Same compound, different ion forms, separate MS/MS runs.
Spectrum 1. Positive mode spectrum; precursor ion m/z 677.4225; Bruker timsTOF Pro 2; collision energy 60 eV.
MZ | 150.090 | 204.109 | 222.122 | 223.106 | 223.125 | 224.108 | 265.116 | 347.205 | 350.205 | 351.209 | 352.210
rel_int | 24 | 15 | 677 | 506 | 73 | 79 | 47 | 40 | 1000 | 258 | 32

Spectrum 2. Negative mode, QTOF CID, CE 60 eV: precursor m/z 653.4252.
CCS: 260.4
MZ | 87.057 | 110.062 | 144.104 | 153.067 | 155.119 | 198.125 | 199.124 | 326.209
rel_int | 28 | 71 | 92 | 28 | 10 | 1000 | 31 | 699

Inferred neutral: 327.2166 from 677.4225 as [2M+Na]+, 327.2162 from 653.4252 as [2M-H]-
Question: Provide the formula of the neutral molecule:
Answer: C16H29N3O4
Question: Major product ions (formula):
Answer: from the [2M-H]- precursor, 326.209 C16H28N3O4-; 198.125 C9H16N3O2-; 144.104 C7H14NO2-; 110.062 C6H8NO-
Question: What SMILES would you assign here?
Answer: CCC(CC)(CC(=O)O)NC(=O)C1CCN(C(=O)N(C)C)CC1
